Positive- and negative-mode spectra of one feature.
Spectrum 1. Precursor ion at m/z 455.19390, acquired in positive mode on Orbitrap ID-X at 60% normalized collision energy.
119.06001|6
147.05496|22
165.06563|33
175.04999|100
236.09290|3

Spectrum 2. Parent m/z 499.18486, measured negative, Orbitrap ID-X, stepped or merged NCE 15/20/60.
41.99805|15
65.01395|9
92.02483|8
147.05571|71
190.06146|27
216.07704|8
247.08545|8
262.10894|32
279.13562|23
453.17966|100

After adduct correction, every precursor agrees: 454.1866 from 455.19390 as [M+H]+, 454.1867 from 499.18486 as [M+HCOO]-.
What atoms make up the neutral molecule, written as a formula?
C24H22N8O2
Note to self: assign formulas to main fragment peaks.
from the [M+HCOO]- precursor, 453.17966 C24H21N8O2-; 216.07704 C11H10N3O2-; 190.06146 C9H8N3O2-; 147.05571 C8H7N2O-; 41.99805 CNO-
Molecular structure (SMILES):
Cn1c(=O)[nH]c2ccc(C(=O)NCCC3CN(c4ncnc5[nH]ncc45)c4ccccc43)cc21
